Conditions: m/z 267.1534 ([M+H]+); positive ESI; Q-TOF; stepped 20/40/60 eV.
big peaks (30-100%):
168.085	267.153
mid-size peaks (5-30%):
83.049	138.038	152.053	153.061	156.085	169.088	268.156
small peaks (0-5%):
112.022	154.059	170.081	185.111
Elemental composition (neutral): C14H22N2OS. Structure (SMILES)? CC1CC1C(=O)NCCc1nc(C(C)(C)C)cs1.
